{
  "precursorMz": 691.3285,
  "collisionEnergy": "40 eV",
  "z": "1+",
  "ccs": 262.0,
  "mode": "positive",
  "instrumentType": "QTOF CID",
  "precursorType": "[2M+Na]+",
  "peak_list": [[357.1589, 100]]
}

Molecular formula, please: C18H23FN2O3. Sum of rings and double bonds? 8.
